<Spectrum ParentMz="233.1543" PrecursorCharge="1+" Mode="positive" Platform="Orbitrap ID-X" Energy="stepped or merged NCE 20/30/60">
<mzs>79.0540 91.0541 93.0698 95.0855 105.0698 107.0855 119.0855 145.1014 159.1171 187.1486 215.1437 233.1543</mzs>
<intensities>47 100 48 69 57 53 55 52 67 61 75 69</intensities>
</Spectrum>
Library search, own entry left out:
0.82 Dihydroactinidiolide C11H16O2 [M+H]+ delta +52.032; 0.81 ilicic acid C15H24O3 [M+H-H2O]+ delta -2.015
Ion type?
[M+H-H2O]+
Monoisotopic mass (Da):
250.1569
Molecular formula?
C15H22O3
What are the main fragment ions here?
215.1437 C15H19O+, 95.0855 C7H11+, 91.0541 C7H7+
Determine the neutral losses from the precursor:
H2O (water) to 215.1437
What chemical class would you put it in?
Terpene lactones
Enter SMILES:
C=CC(C)(O)CCC=C(C)C1CC=C(C)C(=O)O1
